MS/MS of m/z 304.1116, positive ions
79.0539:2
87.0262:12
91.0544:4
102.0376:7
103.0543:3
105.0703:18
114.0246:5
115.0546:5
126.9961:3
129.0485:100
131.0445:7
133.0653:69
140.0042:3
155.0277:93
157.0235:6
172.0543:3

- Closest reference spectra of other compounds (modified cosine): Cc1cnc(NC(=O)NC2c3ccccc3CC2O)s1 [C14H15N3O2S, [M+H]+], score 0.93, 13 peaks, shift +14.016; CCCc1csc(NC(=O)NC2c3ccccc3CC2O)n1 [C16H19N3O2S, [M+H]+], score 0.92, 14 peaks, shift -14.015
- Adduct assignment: [M+H]+
- Possible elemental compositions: C15H17N3O2S (+0.6 ppm), C8H17N9S2 (-1.7 ppm), C12H18FN3O3S (-3.2 ppm), C8H22N3O5PS (+8.4 ppm); 45 CHNOPSFCl formulas within 10 ppm
- Formula: C15H17N3O2S
- Annotated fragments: 155.0277 C6H7N2OS+, 133.0653 C9H9O+, 129.0485 C5H9N2S+, 115.0546 C9H7+, 114.0246 C4H6N2S+, 105.0703 C8H9+, 91.0544 C7H7+
- Telltale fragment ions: 91.0544 = benzyl/tropylium
- Structure, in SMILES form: CCc1cnc(NC(=O)NC2c3ccccc3CC2O)s1
- Which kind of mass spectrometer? Bruker timsTOF Pro 2
- Collision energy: 40 eV
- CCS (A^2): 168.7
